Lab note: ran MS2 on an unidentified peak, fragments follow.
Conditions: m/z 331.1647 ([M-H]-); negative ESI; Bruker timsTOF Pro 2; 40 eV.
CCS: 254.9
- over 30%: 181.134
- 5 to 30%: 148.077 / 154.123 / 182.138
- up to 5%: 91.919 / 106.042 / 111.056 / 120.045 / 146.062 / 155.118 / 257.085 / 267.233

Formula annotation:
C18H24N2O4
SMILES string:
CC1CCN(CC(=O)N2CCOc3ccccc3C2C(=O)O)CC1
